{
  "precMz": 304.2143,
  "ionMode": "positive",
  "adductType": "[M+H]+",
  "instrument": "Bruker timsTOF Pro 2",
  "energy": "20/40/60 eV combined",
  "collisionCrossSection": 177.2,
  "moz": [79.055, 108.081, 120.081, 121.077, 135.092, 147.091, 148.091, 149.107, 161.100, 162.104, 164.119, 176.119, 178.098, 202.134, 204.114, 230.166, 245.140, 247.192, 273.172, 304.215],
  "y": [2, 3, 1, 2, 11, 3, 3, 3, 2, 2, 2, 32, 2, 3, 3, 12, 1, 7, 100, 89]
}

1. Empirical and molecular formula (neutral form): C16H25N5O
2. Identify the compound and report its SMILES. CNC(=O)NC1CCN(c2nc(C)nc3c2CCCC3)CC1
3. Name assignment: 3-methyl-1-[1-(2-methyl-5,6,7,8-tetrahydroquinazolin-4-yl)piperidin-4-yl]urea
